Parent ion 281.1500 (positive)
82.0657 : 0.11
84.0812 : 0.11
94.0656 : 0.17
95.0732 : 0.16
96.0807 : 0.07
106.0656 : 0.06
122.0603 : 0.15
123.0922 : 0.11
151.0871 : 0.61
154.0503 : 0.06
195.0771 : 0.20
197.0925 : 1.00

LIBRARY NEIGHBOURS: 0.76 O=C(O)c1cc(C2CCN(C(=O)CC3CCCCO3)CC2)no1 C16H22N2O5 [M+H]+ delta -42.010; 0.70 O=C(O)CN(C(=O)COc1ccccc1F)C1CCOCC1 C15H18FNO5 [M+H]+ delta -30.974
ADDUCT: [M+H]+
FORMULA: C14H20N2O4
FRAGMENTS: 197.0925 C9H13N2O3+; 195.0771 C9H11N2O3+; 151.0871 C8H11N2O+; 122.0603 C7H8NO+; 95.0732 C6H9N+; 94.0656 C6H8N+; 84.0812 C5H10N+; 82.0657 C5H8N+
GROUPS: carboxylic acid, amide, piperidine
SMILES: CCCCC(=O)N1CCC(c2cc(C(=O)O)on2)CC1
INSTRUMENT: Bruker timsTOF Pro 2
COLLISION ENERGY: 40 eV
CCS: 170.5
